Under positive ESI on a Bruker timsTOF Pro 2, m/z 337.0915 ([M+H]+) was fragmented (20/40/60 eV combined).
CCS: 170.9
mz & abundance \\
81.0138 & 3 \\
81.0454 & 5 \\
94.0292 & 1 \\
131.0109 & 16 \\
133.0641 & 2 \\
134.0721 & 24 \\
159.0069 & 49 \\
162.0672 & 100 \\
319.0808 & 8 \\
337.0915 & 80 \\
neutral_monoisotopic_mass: 336.0834
Elemental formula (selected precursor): C15H12F3N4O2+
Which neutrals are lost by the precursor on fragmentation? H2O (water) to 319.0808
Top-ranked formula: C15H11F3N4O2
What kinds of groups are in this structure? amide; benzene ring; furan; aryl fluoride
Structure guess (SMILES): O=C(NCCc1nnc(-c2ccco2)[nH]1)c1c(F)ccc(F)c1F
